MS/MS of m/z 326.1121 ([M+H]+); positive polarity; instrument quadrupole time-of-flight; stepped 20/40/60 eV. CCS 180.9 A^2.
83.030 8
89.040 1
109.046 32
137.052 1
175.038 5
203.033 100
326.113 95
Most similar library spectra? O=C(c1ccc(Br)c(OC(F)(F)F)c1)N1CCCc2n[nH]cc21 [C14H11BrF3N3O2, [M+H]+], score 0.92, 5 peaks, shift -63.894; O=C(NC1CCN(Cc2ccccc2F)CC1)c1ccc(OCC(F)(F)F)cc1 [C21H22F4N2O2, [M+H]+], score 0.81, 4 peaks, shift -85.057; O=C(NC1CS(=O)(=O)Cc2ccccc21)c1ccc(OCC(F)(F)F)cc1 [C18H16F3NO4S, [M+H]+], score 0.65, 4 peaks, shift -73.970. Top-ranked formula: C15H14F3N3O2. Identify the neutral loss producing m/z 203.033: C6H9N3. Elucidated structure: Cc1cc(C(=O)N2CCCc3n[nH]cc32)ccc1OC(F)(F)F.
